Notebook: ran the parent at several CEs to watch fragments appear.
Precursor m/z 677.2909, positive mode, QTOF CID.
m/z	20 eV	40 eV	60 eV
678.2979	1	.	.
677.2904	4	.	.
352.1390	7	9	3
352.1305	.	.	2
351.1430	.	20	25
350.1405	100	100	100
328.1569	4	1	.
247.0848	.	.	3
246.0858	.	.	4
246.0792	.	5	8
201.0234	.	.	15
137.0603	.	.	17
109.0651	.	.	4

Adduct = [2M+Na]+
Formula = C16H25NO4S
Smiles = CCN(C1CCCCC1)S(=O)(=O)c1cc(OC)ccc1OC
